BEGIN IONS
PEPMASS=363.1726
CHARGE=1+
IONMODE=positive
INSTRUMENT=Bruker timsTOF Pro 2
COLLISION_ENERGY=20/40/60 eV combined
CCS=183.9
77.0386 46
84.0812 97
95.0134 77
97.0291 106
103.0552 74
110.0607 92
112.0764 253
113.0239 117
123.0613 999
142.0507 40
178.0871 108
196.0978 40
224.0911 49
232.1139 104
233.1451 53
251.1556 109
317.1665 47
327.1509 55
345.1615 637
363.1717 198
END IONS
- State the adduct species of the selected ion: [M+H]+
- What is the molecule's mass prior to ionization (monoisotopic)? 362.1642
- Precursor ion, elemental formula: C19H24FN2O4+
- Assigned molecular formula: C19H23FN2O4
- Functional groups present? carboxylic acid, amide, benzene ring, piperidine, aryl fluoride
- Give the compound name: 1-(4-{[(3-fluoro-4-methylphenyl)methyl]carbamoyl}piperidine-1-carbonyl)cyclopropane-1-carboxylic acid
- Propose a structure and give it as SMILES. Cc1ccc(CNC(=O)C2CCN(C(=O)C3(C(=O)O)CC3)CC2)cc1F
